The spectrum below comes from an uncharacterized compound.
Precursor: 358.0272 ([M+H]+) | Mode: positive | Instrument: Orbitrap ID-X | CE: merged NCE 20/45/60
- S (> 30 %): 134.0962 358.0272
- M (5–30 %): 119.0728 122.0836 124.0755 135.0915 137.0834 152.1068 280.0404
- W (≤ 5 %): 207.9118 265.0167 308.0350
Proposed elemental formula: C15H14Cl3N3O
Give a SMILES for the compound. Cc1ccnc(C(C)C)c1NC(=O)c1cc(Cl)c(Cl)nc1Cl
